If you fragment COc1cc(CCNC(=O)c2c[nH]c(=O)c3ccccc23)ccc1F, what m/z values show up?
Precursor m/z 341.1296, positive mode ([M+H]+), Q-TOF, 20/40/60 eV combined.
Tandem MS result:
89.0391 (16, C7H5+), 103.0550 (6), 138.0485 (11, C8H7FO+), 144.0453 (17), 145.0522 (10, C9H7NO+), 153.0722 (16, C9H10FO+), 172.0403 (100), 341.1302 (36, C19H18FN2O3+)
CCS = 178.3
